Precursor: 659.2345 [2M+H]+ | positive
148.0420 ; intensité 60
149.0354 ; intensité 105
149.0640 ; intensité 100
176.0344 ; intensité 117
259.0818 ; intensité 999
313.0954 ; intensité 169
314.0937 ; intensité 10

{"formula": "C15H15N5O4", "fragments": "176.0344 C9H6NO3+, 149.0354 C7H5N2O2+", "smiles": "NC(=O)CCn1ccc(NC(=O)Cn2c(=O)oc3ccccc32)n1", "name": "3-{3-[2-(2-oxo-2,3-dihydro-1,3-benzoxazol-3-yl)acetamido]-1H-pyrazol-1-yl}propanamide", "instrument": "Bruker timsTOF Pro 2", "collision_energy": "60 eV", "ccs": "228.1"}
